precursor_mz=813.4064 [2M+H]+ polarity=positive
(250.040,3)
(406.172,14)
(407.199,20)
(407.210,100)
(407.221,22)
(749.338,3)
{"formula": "C23H26N4O3", "precursor_ion": "C46H53N8O6+", "groups": "amide, benzene ring, pyridine, morpholine, pyrazole", "smiles": "Cc1nn(Cc2ccccc2)c(C)c1C1COCCN1C(=O)c1cccc(=O)n1C", "instrument": "Bruker timsTOF Pro 2", "collision_energy": "40 eV", "ccs": "281.2"}
